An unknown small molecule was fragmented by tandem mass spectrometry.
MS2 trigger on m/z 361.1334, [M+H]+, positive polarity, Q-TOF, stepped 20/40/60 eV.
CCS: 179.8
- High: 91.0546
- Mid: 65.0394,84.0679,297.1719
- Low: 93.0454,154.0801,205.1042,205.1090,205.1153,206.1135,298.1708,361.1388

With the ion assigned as [M+H]+, the free molecule has mass 361.1334 - 1.0073 = 360.1261.
Even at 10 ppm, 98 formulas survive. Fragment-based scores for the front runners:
C17H20N4O3S +1.4 ppm, 97%
C15H25N2O4PS -3.2 ppm, 100%
C16H25ClN2O3S -3.7 ppm, 100%
C11H21N8O2PS +4.3 ppm, 100%
Parsimony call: C17H20N4O3S (+1.4 ppm, RDBE 10) beats C15H25N2O4PS, which covers the fragments equally but needs more heteroatom kinds.
Assigned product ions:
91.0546 C7H7+, loss of C10H14N4O3S; benzyl/tropylium
84.0679 C4H8N2+, loss of C13H13N2O3S
In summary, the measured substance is C1CN(C(=O)c2cnc(C)cn2)CCN1S(=O)(=O)Cc1ccccc1, of composition C17H20N4O3S.
